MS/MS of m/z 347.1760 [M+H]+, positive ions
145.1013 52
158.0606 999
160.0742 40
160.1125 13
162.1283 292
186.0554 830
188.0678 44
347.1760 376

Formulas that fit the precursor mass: C13H24FN6O2P (+1.4 ppm), C19H23FN2O3 (-1.6 ppm), C22H22N2O2 (+1.7 ppm); 56 CHNOPSFCl formulas within 10 ppm. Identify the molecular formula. C22H22N2O2. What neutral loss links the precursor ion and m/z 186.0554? C11H15N. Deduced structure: C=C1c2ccccc2C(=O)N1CC(=O)N1CCCC1c1cccc(C)c1. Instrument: Bruker timsTOF Pro 2. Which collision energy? 20 eV. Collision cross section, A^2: 180.9.
